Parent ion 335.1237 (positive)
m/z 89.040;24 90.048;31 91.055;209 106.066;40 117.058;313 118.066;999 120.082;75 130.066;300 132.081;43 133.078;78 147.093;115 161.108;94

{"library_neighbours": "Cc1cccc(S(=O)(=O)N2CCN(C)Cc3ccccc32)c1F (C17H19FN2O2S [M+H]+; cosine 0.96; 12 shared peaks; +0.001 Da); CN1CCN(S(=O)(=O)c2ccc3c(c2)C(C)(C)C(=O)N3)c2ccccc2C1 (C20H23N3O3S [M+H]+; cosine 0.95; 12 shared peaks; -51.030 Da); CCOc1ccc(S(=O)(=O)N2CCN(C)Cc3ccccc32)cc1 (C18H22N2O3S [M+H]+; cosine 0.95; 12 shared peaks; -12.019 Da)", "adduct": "[M+H]+", "formula": "C17H19FN2O2S", "smiles": "Cc1c(F)cccc1S(=O)(=O)N1CCN(C)Cc2ccccc21", "name": "1-(3-fluoro-2-methylbenzenesulfonyl)-4-methyl-2,3,4,5-tetrahydro-1H-1,4-benzodiazepine", "instrument": "Bruker timsTOF Pro 2", "collision_energy": "60 eV"}
